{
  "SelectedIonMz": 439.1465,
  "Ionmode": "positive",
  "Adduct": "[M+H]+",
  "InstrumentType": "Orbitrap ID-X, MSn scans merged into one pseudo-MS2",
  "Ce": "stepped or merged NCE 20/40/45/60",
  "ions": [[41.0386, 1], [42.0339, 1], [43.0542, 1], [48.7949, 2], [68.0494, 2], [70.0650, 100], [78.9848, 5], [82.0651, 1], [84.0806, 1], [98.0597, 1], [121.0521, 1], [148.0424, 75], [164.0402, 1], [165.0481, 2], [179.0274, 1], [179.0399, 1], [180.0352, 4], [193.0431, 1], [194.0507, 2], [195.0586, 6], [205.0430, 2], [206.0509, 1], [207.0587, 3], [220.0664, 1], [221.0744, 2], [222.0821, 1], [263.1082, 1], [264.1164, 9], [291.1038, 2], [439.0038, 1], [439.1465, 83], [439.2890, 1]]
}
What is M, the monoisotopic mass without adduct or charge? 438.1395. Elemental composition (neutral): C19H26N4O4S2. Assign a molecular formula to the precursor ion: C19H27N4O4S2+. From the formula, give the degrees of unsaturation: 9. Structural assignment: COc1ccc(C)c2sc(N3CCN(C(=O)C4CCCN4S(C)(=O)=O)CC3)nc12.
